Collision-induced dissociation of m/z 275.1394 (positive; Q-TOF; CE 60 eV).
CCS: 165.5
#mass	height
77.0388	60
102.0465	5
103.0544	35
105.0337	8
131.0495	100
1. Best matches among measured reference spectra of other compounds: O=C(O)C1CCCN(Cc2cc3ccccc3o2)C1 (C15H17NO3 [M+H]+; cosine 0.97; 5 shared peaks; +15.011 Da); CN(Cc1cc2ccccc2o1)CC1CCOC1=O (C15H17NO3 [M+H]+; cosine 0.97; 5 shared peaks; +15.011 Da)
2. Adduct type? [M+H]+
3. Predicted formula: C15H18N2O3
4. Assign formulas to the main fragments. 131.0495 C9H7O+; 103.0544 C8H7+; 102.0465 C8H6+; 77.0388 C6H5+
5. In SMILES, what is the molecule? O=C(O)CN1CCN(Cc2cc3ccccc3o2)CC1
